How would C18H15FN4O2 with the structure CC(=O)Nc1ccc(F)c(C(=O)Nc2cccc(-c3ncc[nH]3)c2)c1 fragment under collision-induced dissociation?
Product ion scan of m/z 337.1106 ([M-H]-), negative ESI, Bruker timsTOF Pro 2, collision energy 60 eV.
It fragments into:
82.030 (31)
90.035 (23)
110.041 (14)
132.046 (67)
133.068 (2)
141.045 (56)
152.049 (3)
184.052 (100)
185.050 (2)
CCS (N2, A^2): 186.3
